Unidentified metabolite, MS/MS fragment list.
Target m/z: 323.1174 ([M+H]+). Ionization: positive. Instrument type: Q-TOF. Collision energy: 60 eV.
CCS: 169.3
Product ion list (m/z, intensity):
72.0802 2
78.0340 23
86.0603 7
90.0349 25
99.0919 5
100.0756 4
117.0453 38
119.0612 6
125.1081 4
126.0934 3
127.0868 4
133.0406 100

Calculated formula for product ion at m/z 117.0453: C7H5N2+. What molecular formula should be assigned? C14H18N4O3S. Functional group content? lactam, sulfonamide, pyridine, piperazine. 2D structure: CN1CCN(S(=O)(=O)c2c[nH]c3ncccc23)C(C)(C)C1=O.
